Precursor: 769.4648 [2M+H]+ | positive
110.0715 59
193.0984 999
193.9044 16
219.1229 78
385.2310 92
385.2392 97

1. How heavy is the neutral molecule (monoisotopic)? 384.2274
2. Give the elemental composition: C20H28N6O2
3. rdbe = 10
4. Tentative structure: Cc1c(C(=O)N2CCC(N(C)c3cccnn3)CC2)cnn1C1CCOCC1
5. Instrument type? Bruker timsTOF Pro 2
6. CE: 60 eV
7. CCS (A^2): 277.9
